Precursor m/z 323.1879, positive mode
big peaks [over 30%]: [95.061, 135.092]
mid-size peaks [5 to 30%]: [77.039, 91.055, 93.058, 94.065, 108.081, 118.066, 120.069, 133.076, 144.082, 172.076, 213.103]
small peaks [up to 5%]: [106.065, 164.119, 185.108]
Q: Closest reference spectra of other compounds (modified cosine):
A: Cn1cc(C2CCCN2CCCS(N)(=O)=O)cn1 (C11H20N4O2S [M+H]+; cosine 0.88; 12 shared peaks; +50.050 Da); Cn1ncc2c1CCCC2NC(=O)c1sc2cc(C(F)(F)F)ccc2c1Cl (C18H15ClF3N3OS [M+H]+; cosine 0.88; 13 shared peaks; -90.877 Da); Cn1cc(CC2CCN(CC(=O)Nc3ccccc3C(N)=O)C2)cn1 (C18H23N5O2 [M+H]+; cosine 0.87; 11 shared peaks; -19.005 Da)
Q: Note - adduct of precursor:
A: [M+H]+
Q: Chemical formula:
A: C19H22N4O
Q: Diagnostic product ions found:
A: 77.039 = phenyl
Q: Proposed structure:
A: n1(C)cc(C2CCCN2Cc2cc(-c3ccc(C)cc3)no2)cn1
Q: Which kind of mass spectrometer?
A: Bruker timsTOF Pro 2
Q: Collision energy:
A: 40 eV
Q: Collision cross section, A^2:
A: 185.6
